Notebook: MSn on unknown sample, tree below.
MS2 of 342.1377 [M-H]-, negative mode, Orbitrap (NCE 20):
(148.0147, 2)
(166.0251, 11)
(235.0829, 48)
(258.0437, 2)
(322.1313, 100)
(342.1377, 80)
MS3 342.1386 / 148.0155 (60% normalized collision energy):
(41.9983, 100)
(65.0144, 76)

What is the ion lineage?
C14H18F2N5O3-, minus C8H16F2N2O gives C6H2N3O2-
Write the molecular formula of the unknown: C14H19F2N5O3
Top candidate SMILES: c1nn(CC(=O)N2CCOCC2)cc1NC(=O)N1CCC(F)(F)C1
